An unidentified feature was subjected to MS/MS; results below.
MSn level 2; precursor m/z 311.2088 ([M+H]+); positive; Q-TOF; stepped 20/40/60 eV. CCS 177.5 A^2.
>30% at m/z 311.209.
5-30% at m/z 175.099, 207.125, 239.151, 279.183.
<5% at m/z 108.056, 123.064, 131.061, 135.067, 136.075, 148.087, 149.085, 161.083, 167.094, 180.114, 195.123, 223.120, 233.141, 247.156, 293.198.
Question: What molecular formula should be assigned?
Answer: C15H26N4O3
Question: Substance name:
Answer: 2-({6-[(2S,4S)-4-methoxy-2-(methoxymethyl)pyrrolidin-1-yl]pyrimidin-4-yl}amino)butan-1-ol
Question: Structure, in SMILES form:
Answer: CCC(CO)Nc1cc(N2CC(OC)CC2COC)ncn1
